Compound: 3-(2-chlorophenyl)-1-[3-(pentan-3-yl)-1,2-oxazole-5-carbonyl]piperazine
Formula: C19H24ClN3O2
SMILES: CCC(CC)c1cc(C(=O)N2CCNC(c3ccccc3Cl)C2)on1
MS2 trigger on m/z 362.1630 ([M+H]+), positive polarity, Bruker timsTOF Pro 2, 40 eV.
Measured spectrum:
peak 72.045 / 10 = C3H6NO+
peak 111.056 / 11 = C5H7N2O+
peak 138.092 / 17 = C8H12NO+
peak 139.051 / 100 = C6H7N2O2+
peak 154.043 / 46 = C8H9ClN+
peak 180.058 / 15 = C10H11ClN+
peak 208.053 / 22 = C11H11ClNO+
peak 209.130 / 27
Ion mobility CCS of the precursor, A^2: 195.6
